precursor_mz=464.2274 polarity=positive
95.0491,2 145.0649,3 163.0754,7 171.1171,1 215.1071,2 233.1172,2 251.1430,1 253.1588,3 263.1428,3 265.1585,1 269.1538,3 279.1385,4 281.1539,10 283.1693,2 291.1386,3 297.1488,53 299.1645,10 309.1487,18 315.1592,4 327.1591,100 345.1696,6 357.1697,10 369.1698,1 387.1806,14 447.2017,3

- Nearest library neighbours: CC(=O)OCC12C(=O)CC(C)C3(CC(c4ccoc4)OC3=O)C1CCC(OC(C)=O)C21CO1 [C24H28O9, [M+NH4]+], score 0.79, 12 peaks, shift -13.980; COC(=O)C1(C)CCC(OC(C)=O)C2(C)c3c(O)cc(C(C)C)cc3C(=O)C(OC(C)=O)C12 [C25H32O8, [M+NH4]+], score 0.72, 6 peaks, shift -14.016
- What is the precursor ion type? [M+NH4]+
- Assigned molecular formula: C24H30O8
- How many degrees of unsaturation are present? 10
- Class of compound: Carboxylic acids and derivatives / Dicarboxylic acids and derivatives
- Which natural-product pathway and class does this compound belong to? Terpenoids; Diterpenoids; Colensane and Clerodane diterpenoids
- Molecular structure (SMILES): CC(=O)OCC12C(=O)CC(C)C3(CC(c4ccoc4)OC3OC(C)=O)C1CCCC21CO1
- Exam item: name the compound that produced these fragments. Gnaphalidin
- Organisms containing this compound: Teucrium gnaphalodes
- Instrument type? Orbitrap ID-X
- Which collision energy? 15% (normalized)
